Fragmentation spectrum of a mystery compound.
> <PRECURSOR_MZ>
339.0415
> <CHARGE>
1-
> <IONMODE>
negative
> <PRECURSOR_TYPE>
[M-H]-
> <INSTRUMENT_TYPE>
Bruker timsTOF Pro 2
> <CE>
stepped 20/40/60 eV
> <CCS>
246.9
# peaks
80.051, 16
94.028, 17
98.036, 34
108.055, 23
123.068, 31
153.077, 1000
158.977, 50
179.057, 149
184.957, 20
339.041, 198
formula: C14H14Cl2N4O2
smiles: O=C(Cc1cc(Cl)ccc1Cl)NC1CCOC1c1ncn[nH]1
